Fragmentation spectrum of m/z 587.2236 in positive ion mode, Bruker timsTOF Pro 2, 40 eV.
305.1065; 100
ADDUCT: [2M+Na]+
NEUTRAL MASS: 282.1168
FORMULA: C17H15FN2O
